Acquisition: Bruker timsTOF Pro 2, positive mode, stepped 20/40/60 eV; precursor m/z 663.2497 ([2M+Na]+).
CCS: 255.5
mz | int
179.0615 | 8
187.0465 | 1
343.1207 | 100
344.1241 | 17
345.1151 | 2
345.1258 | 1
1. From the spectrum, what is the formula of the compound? C15H20N4O2S
2. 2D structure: O=C(Nc1ccc(OC)nc1C)NC(C)(C)c1nc(C)cs1
